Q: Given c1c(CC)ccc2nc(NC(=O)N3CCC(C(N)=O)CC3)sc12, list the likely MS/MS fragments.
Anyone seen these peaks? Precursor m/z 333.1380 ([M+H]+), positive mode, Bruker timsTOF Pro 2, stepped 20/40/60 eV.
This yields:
S (over 30%) | 112.076,129.103,205.044
M (5 to 30%) | 84.081,150.001,162.026,177.012,190.020
Ion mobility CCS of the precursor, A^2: 181.4
